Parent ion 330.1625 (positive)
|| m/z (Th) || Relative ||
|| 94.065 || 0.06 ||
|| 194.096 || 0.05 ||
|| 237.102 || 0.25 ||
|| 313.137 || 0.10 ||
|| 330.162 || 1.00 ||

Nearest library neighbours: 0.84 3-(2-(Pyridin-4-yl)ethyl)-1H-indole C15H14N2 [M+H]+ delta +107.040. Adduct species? [M+H]+. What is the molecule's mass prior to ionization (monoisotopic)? 329.1562. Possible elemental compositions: C10H19N9O4 (-2.4 ppm), C18H23N3OS (-2.9 ppm), C10H22ClF2N7O (+3.0 ppm), C12H22F3N3O4 (-3.1 ppm), C10H25ClFN7S (-3.8 ppm); 20 CHNOPSFCl formulas within 5 ppm. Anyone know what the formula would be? C18H23N3OS. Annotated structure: C(N)(=O)C1CCCN(c2nc(-c3ccccc3)c(CCC)s2)C1. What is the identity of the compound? 1-(4-phenyl-5-propyl-1,3-thiazol-2-yl)piperidine-3-carboxamide. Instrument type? Orbitrap ID-X. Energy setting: NCE 20.
